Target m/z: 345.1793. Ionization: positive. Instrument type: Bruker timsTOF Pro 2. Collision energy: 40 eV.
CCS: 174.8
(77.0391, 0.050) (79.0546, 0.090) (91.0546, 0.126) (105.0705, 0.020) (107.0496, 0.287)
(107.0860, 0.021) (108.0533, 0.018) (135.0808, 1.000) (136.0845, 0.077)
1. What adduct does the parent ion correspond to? [M+H]+
2. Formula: C17H23F3N2O2
3. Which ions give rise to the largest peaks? 135.0808 C9H11O+; 107.0496 C7H7O+; 91.0546 C7H7+; 79.0546 C6H7+; 77.0391 C6H5+
4. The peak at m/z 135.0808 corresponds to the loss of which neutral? C8H13F3N2O
5. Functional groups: amide, tertiary amine, benzene ring, piperidine, trifluoromethyl
6. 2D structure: CCOc1cccc(CN2CC(NC(C)=O)CCC2C(F)(F)F)c1
7. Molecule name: N-{1-[(3-ethoxyphenyl)methyl]-6-(trifluoromethyl)piperidin-3-yl}acetamide
